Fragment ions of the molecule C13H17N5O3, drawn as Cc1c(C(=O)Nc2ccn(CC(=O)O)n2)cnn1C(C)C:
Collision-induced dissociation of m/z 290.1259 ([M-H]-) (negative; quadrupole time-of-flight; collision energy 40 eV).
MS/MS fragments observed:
166.098 999 C8H12N3O-
81.045 721 C4H5N2-
123.092 698 C7H11N2-
107.060 63 C6H7N2-
191.094 44
106.041 33 C5H4N3-
148.087 28 C8H10N3-
188.058 24 C8H6N5O-
